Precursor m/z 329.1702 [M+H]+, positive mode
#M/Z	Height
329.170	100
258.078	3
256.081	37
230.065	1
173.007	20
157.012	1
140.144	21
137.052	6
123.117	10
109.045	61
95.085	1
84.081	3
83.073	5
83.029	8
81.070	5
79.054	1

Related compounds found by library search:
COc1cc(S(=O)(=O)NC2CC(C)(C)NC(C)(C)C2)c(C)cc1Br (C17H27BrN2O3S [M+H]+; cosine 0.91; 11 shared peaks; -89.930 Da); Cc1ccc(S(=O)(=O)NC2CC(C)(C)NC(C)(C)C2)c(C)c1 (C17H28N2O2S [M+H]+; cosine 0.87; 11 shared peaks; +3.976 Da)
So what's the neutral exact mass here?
328.1621
Suggest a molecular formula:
C16H25FN2O2S
Q: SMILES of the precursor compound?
c1(C)cc(S(=O)(=O)NC2CC(C)(C)NC(C)(C)C2)ccc1F
Which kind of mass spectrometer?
Bruker timsTOF Pro 2
Collision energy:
stepped 20/40/60 eV
Collision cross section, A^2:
177.6
